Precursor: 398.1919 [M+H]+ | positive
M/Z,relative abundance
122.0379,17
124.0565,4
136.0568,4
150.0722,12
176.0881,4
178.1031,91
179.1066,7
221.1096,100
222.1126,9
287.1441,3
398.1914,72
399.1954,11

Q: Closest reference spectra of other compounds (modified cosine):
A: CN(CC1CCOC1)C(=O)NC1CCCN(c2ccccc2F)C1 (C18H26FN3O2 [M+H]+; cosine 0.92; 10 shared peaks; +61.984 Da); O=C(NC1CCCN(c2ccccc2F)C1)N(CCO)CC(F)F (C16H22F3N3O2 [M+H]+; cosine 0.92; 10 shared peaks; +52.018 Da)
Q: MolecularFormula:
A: C19H28FN3O3S
Q: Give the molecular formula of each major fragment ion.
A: 178.1031 C11H13FN+; 150.0722 C9H9FN+; 124.0565 C7H7FN+
Q: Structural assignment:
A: CC1(C)CCN(C(=O)NC2CCCN(c3ccccc3F)C2)CCS1(=O)=O
Q: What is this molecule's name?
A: N-[1-(2-fluorophenyl)piperidin-3-yl]-7,7-dimethyl-1,1-dioxo-1lambda6,4-thiazepane-4-carboxamide
Q: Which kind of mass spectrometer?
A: Bruker timsTOF Pro 2
Q: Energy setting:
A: stepped 20/40/60 eV
Q: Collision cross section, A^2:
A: 192.2
